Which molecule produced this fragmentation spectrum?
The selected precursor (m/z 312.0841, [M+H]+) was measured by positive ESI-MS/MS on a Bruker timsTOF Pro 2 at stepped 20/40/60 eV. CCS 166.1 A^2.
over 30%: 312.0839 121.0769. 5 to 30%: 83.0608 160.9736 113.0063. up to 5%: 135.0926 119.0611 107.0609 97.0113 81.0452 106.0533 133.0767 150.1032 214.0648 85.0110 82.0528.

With [M+H]+ as the ion type, we get M = 312.0841 - 1.0073 = 311.0768.
59 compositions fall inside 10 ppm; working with C13H17N3O2S2 (+1.9 ppm; RDBE 7).
Annotated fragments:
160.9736 C5H5O2S2+, loss of C8H13N3
135.0926 C8H11N2+, loss of C5H7NO2S2
121.0769 C7H9N2+, loss of C6H9NO2S2
119.0611 C7H7N2+, loss of C6H11NO2S2
83.0608 C4H7N2+, loss of C9H11NO2S2
Which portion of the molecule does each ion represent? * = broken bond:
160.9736 *S(=O)(=O)c1ccc(C)s1
135.0926 *CC1CCn2ccnc2C1
121.0769 *C1CCn2ccnc2C1
119.0611 *C1CCn2ccnc2C1
Correct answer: Cc1ccc(S(=O)(=O)NCC2CCn3ccnc3C2)s1 with formula C13H17N3O2S2
